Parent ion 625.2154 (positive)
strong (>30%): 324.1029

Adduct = [2M+Na]+
Formula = C14H17F2NO4
Precursor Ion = C28H34F4N2NaO8+
Instrument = Bruker timsTOF Pro 2
Collision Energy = 20 eV
Ccs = 230.4
